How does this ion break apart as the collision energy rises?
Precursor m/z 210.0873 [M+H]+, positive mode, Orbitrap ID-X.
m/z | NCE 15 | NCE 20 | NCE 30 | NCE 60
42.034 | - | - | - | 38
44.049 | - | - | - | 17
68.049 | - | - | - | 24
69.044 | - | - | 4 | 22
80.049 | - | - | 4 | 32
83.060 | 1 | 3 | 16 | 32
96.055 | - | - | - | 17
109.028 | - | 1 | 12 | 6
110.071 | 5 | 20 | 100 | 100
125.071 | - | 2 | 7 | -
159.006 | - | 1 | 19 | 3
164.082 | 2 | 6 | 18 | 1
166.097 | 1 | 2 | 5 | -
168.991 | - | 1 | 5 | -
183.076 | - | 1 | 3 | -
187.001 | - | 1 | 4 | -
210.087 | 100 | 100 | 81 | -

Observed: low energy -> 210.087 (C9H12N3O3+) base peak; high energy -> 110.071 (C5H8N3+) base peak.
- Main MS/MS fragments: 164.082 C8H10N3O+; 110.071 C5H8N3+; 96.055 C4H6N3+; 83.060 C4H7N2+; 69.044 C3H5N2+; 68.049 C4H6N+; 44.049 C2H6N+; 42.034 C2H4N+
- What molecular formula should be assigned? C9H11N3O3
- Top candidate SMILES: Cn1cc(N2CC(C(=O)O)CC2=O)cn1
